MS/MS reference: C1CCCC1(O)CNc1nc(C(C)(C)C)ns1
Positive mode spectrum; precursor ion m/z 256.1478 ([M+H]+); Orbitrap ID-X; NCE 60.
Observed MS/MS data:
ms2 = [(81.0695,100),(79.0538,74),(57.0695,57),(116.0526,42),(75.0007,24),(158.0747,18),(59.9898,16),(170.0749,14),(96.0804,14),(55.0539,12),(87.0008,8),(89.0415,8)]
